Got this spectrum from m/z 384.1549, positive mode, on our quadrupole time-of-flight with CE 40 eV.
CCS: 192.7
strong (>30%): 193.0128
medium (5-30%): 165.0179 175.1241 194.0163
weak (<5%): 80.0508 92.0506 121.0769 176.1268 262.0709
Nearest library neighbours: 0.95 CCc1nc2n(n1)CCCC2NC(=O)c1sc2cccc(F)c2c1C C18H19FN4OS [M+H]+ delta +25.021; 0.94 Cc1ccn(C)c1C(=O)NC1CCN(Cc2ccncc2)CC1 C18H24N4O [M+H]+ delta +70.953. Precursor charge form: [M+H]+. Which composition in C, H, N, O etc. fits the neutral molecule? C21H22FN3OS. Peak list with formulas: 193.0128 C10H6FOS+, 165.0179 C9H6FS+. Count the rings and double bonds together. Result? 12. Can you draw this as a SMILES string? c1cc(CN2CCC(NC(=O)c3sc4cccc(F)c4c3C)CC2)ccn1.
